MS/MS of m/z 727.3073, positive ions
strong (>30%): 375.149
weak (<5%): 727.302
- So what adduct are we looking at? [2M+Na]+
- Suggest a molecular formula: C21H21FN2O2
- Which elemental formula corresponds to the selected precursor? C42H42F2N4NaO4+
- MS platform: Bruker timsTOF Pro 2
- Collision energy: 20 eV
- CCS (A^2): 261.4
